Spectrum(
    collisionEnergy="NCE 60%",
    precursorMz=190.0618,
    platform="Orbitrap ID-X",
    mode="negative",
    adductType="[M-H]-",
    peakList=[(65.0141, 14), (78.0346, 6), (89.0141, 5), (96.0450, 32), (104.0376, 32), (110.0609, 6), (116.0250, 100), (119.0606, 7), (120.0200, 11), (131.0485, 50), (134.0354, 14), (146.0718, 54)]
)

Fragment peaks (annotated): 146.0718 C8H8N3-, 134.0354 C6H4N3O-, 131.0485 C7H5N3-, 116.0250 C6H2N3-. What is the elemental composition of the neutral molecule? C9H9N3O2. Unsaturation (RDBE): 7. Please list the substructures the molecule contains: carboxylic acid, pyridine, pyrazole. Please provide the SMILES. Cc1cc(C(=O)O)c2cnn(C)c2n1. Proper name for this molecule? 1,6-dimethyl-1H-pyrazolo[3,4-b]pyridine-4-carboxylic acid.
